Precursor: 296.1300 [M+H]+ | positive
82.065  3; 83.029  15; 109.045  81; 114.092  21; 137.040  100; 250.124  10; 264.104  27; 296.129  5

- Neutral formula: C15H18FNO4
- Which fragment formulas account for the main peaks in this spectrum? 264.104 C14H15FNO3+; 250.124 C14H17FNO2+; 137.040 C8H6FO+; 114.092 C6H12NO+; 109.045 C7H6F+; 82.065 C5H8N+
- Inferred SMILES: COCC1(C(=O)O)CCCN1C(=O)c1cc(F)ccc1C
- Name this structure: 1-(5-fluoro-2-methylbenzoyl)-2-(methoxymethyl)pyrrolidine-2-carboxylic acid
- MS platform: Bruker timsTOF Pro 2
- Collision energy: stepped 20/40/60 eV
- Collision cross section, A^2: 160.6
